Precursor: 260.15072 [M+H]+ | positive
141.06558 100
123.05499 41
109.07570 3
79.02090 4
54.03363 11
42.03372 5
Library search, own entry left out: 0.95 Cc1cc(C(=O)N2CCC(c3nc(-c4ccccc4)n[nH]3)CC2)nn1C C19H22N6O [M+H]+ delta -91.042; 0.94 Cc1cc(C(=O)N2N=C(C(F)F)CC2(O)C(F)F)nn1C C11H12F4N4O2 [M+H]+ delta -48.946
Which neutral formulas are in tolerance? C13H17N5O (+0.5 ppm), C13H25NS2 (+2.3 ppm), C10H18FN5O2 (-3.9 ppm)
Molecular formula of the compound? C13H17N5O
Give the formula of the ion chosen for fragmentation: C13H18N5O+
MS2 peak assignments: 123.05499 C6H7N2O+; 109.07570 C6H9N2+; 42.03372 C2H4N+
Which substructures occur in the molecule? amide, pyridine, pyrazole
Translate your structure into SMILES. c1cnc(N(C)C)c(NC(=O)c2cc(C)n(C)n2)c1
Which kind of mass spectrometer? Orbitrap ID-X
Which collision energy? NCE 60%
